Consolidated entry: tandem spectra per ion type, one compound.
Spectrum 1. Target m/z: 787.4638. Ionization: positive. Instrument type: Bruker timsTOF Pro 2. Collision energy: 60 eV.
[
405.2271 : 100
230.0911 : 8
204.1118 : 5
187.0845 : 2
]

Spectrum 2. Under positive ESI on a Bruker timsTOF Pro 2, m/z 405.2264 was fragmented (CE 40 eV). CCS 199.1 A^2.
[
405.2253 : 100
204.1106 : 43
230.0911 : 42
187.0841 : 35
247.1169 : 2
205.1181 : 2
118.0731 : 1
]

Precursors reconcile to 382.2373 from 787.4638 as [2M+Na]+, 382.2372 from 405.2264 as [M+Na]+.
1. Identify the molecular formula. C22H30N4O2
2. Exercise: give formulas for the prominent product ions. from the [2M+Na]+ precursor, 405.2271 C22H30N4NaO2+; 230.0911 C10H13N3NaO2+; 204.1118 C9H15N3NaO+
3. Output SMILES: CCc1n[nH]c(=O)c(CNC(=O)NC2c3ccccc3CCCC2C)c1CC
